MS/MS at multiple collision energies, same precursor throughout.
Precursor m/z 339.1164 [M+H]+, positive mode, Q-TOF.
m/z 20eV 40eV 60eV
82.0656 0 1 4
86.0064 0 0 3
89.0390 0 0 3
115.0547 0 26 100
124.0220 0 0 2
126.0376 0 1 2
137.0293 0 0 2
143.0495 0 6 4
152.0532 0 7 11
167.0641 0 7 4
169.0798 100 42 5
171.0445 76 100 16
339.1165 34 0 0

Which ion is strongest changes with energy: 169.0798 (C8H13N2S+) at the low end, 115.0547 (C9H7+) at the high end.
{"fragments": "171.0445 C11H7O2+, 169.0798 C8H13N2S+, 152.0532 C8H10NS+, 115.0547 C9H7+", "formula": "C19H18N2O2S", "smiles": "O=C(c1cc2ccccc2cc1O)N1CCC(c2nccs2)CC1"}
